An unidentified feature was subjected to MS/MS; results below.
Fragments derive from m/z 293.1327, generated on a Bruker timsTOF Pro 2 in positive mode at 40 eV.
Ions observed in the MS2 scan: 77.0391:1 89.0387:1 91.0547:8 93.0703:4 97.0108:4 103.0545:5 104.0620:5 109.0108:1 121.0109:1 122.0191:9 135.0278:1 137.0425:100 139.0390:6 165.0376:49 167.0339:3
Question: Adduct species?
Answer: [M+H]+
Question: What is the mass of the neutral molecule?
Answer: 292.1245
Question: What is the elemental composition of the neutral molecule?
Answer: C15H20N2O2S
Question: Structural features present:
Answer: amide; thioether; benzene ring; piperazine
Question: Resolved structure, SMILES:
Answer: CSc1ccc(C)c(C(=O)N2CCN(C(C)=O)CC2)c1
